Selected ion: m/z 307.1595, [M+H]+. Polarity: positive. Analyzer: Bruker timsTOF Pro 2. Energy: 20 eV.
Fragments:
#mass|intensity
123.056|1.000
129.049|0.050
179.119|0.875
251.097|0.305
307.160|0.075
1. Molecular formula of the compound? C15H22N4OS
2. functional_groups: amide, pyrazole, thiazole
3. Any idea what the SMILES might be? Cc1csc(CNC(=O)c2c(C)nn(C(C)(C)C)c2C)n1
